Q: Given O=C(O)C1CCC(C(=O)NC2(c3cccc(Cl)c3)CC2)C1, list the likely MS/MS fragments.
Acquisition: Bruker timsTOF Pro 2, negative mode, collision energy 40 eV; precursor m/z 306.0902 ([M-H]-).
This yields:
peaks <- data.frame(mass = c(111.001, 123.081, 125.097, 130.066, 138.056, 142.067, 149.016, 155.037, 163.016, 166.043, 193.029, 244.090, 260.084, 262.099, 288.082, 306.092),
  y = c(20, 13, 77, 75, 25, 13, 23, 14, 9, 33, 16, 42, 100, 34, 28, 32))
CCS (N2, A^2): 186.9
